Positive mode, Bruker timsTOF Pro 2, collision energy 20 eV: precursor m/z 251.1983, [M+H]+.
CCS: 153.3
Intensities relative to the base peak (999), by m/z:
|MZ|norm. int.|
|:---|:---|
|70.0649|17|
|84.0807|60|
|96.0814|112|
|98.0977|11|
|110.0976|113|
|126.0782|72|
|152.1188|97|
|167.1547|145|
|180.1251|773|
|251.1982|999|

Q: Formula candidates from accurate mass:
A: C14H25F3 (+0.8 ppm), C12H22N6 (+1.7 ppm), C11H26N2O4 (+7.1 ppm); 6 CHNOPSFCl formulas within 10 ppm
Q: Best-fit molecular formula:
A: C12H22N6
Q: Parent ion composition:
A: C12H23N6+
Q: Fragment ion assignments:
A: 180.1251 C8H14N5+; 167.1547 C10H19N2+; 126.0782 C4H8N5+; 110.0976 C7H12N+; 96.0814 C6H10N+
Q: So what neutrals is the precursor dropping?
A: C4H9N (pyrrolidine) to 180.1251
Q: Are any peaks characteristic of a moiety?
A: 84.0807 = tetrahydropyridinium (piperidine type)
Q: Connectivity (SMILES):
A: Cn1nnc(CN2CCC(N3CCCC3)CC2)n1
